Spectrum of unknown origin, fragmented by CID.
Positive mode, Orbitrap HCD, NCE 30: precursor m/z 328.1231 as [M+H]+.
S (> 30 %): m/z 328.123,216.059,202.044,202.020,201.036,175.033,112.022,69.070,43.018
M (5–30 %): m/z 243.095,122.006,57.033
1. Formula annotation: C16H17N5OS
2. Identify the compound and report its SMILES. c1ccnc(-c2nc(-c3cn(CC4(CC)COC4)nn3)cs2)c1
